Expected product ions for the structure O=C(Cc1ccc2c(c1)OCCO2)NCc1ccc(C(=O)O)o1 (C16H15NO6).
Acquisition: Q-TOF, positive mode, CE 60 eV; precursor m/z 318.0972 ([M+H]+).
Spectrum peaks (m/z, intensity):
m/e = 77.040 79.019 97.029 105.035 121.066 123.045 125.024 149.061
RelativeIntensity = 19 100 52 12 13 33 54 89
